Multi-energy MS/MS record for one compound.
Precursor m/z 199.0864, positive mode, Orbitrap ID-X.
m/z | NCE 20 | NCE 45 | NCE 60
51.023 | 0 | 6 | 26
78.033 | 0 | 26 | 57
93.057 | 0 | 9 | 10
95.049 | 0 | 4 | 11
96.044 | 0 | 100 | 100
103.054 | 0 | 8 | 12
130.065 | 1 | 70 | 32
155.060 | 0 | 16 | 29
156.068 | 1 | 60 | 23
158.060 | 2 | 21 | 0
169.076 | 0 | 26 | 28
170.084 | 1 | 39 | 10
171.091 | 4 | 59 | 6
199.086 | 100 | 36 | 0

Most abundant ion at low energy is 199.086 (C12H11N2O+); at high energy it is 96.044 (C5H6NO+).
Adduct: [M+H-H2O]+
Formula: C12H12N2O2
Smiles: Cc1cc(C(=O)O)c(C)n1-c1ccccn1
